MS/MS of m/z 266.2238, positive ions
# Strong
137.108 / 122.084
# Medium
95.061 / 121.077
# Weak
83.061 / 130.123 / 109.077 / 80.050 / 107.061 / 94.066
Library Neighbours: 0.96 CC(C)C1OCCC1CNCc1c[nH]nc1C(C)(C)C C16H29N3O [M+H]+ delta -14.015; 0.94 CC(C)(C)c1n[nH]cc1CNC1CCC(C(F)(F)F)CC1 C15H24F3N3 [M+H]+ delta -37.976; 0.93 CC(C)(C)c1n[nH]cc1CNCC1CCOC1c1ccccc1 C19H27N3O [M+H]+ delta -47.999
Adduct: [M+H]+
Formula: C15H27N3O
Smiles: CC(C)(C)c1n[nH]cc1CNC1CCC(CO)CC1
Instrument: Bruker timsTOF Pro 2
Collision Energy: stepped 20/40/60 eV
